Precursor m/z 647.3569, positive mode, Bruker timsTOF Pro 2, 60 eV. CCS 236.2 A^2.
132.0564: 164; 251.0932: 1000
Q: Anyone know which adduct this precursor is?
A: [2M+H]+
Q: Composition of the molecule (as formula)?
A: C18H21N5O
Q: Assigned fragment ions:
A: 251.0932 C14H11N4O+; 132.0564 C7H6N3+
Q: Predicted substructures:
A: amide, aniline nitrogen, benzene ring, pyrazole, pyrimidine
Q: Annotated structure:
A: CCN(CC)C(=O)c1ccc(NCc2cnc3ccnn3c2)cc1
